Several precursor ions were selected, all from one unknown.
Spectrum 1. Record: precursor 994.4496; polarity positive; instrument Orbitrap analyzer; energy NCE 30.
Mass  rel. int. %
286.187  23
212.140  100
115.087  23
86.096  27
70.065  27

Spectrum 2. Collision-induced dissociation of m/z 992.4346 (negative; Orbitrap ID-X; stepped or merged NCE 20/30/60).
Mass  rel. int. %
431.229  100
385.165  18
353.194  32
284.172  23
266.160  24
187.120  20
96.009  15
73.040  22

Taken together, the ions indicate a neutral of 993.4423 from 994.4496 as [M+H]+, 993.4419 from 992.4346 as [M-H]-.
Formula: C43H67N11O12S2
Fragments: from the [M-H]- precursor, 187.120 C7H15N4O2-; 73.040 C2H5N2O-
Smiles: CCOc1ccc(CC2NC(=O)CCSSCC(C(=O)N3CCCC3C(=O)NC(CCCN)C(=O)NCC(N)=O)NC(=O)C(CC(N)=O)NC(=O)C(C(C)O)NC(=O)C(C(C)CC)NC2=O)cc1
Name: Atosiban
